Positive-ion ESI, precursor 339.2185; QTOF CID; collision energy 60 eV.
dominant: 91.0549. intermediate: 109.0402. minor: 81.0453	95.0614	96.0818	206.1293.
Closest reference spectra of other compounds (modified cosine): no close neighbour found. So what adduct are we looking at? [M+H]+. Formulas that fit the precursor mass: C12H28ClFN8 (+0.8 ppm), C20H26N4O (+1.7 ppm), C20H34S2 (+3.0 ppm), C14H28F2N4O3 (-5.1 ppm), C13H23FN10 (+6.2 ppm); 25 CHNOPSFCl formulas within 10 ppm. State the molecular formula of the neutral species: C20H26N4O. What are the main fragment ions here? 206.1293 C11H16N3O+, 109.0402 C5H5N2O+, 96.0818 C6H10N+, 91.0549 C7H7+, 81.0453 C4H5N2+. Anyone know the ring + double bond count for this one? 10. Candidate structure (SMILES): Cn1cncc1C(=O)N1CC2(C)CN(Cc3ccccc3)CC2(C)C1. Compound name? 5-{5-benzyl-3a,6a-dimethyl-octahydropyrrolo[3,4-c]pyrrole-2-carbonyl}-1-methyl-1H-imidazole.
